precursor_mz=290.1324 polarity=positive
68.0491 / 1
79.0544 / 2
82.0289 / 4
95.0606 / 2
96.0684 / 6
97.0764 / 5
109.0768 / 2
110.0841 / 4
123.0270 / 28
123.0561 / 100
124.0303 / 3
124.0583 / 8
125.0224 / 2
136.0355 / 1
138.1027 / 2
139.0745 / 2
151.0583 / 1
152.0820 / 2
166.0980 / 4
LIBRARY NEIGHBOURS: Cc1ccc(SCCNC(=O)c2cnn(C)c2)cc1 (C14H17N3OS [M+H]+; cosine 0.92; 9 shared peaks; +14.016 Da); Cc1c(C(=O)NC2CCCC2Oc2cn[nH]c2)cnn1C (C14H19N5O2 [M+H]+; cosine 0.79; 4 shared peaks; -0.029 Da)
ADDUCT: [M+H]+
FORMULA: C15H19N3OS
FRAGMENTS: 166.0980 C8H12N3O+; 123.0561 C6H7N2O+; 123.0270 C7H7S+; 97.0764 C5H9N2+; 96.0684 C5H8N2+
SMILES: Cc1ccc(SCCNC(=O)c2cnn(C)c2C)cc1
INSTRUMENT: Bruker timsTOF Pro 2
COLLISION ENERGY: 40 eV
CCS: 169.1
